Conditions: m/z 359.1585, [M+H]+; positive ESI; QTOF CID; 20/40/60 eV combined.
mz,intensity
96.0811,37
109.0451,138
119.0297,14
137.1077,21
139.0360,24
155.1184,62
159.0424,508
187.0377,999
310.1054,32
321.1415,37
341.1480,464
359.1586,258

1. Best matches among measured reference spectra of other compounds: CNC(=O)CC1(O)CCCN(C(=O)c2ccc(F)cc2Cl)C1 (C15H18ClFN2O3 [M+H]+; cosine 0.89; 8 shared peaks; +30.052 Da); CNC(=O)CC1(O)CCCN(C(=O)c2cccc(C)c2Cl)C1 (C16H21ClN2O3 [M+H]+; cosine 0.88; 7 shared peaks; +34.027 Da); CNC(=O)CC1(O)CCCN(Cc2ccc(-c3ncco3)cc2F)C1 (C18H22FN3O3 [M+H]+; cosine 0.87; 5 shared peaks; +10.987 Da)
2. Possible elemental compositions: C14H22F4N2O4 (-1.0 ppm), C17H21F3N2O3 (+2.2 ppm), C11H23FN4O8 (+3.4 ppm), C12H22N8O3S (-6.5 ppm), C22H21F3O (-9.0 ppm); 74 CHNOPSFCl formulas within 10 ppm
3. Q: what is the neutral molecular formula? C17H21F3N2O3
4. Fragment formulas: 341.1480 C17H20F3N2O2+; 321.1415 C17H19F2N2O2+; 187.0377 C9H6F3O+; 159.0424 C8H6F3+; 155.1184 C8H15N2O+
5. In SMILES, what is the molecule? CNC(=O)CC1(O)CCCN(C(=O)c2ccc(C(F)(F)F)cc2C)C1
